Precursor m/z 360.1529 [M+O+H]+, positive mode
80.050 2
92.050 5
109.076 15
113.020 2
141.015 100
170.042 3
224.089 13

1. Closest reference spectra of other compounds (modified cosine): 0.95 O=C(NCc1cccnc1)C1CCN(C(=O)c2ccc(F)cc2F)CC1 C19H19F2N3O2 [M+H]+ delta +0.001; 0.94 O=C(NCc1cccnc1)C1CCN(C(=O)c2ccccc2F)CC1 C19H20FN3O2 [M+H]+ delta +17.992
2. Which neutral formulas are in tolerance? C19H19F2N3O (+3.2 ppm), C9H17F4N9O (+4.3 ppm), C15H26N3O2PS (+6.9 ppm), C11H21N9O2S (-9.3 ppm); 49 CHNOPSFCl formulas within 10 ppm
3. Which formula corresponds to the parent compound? C19H19F2N3O
4. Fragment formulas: 141.015 C7H3F2O+; 92.050 C6H6N+
5. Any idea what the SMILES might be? CC(NCc1cccc(OC(F)F)c1)c1ccc(-n2ccnc2)cc1
6. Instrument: Bruker timsTOF Pro 2
7. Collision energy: 40 eV
8. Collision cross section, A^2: 176.4
